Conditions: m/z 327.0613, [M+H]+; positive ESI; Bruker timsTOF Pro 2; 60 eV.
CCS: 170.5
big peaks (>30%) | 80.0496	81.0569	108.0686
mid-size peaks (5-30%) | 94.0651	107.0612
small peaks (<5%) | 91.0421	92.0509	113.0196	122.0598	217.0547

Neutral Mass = 326.0537
Fragments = 108.0686 C6H8N2+; 94.0651 C6H8N+; 91.0421 C6H5N+
Formula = C14H12F2N2O3S
Rdbe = 9
Groups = amide, aniline nitrogen, sulfonamide, benzene ring, aryl fluoride
Name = N-[3-(3,4-difluorobenzenesulfonamido)phenyl]acetamide
Smiles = CC(=O)Nc1cccc(NS(=O)(=O)c2ccc(F)c(F)c2)c1
